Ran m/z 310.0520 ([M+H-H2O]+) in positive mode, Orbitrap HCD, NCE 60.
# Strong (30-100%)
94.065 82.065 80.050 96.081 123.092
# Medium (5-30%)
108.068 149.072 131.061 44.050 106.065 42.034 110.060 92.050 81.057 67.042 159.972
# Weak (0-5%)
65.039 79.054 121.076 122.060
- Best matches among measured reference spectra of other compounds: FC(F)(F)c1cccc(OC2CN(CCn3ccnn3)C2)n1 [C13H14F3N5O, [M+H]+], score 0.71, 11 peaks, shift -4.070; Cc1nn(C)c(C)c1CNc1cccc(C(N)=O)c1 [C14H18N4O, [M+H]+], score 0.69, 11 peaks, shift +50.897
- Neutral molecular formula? C14H15Cl2N3O2
- Major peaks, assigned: 94.065 C6H8N+; 82.065 C5H8N+; 80.050 C5H6N+
- How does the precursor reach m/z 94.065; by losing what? C8H6Cl2N2O
- Does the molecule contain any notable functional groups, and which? alcohol, urea, benzene ring, aryl chloride
- Enter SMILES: Cn1cccc1C(O)CNC(=O)Nc1ccc(Cl)c(Cl)c1
